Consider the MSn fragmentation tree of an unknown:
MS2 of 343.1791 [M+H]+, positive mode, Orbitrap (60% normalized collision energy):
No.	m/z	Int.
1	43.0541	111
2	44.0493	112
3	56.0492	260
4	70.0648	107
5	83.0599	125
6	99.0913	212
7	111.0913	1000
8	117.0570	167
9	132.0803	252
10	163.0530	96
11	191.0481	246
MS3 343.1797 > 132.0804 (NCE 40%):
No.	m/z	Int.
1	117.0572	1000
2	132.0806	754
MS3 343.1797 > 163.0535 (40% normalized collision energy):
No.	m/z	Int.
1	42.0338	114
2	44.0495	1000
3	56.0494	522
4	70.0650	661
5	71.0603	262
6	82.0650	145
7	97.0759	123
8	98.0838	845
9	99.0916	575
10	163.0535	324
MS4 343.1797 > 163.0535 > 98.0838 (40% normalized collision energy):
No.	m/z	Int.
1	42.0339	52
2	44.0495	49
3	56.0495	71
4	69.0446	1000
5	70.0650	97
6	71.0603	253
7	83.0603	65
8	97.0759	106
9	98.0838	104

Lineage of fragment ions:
C15H27N4O3S+ -(C10H16N2O)-> C5H11N2O2S+ -(HO2S)-> C5H10N2+
Formula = C15H26N4O3S
Smiles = CCn1cc(S(=O)(=O)N2CCCN(C(=O)C(C)C)CC2)nc1C
Name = 1-{4-[(1-ethyl-2-methyl-1H-imidazol-4-yl)sulfonyl]-1,4-diazepan-1-yl}-2-methylpropan-1-one
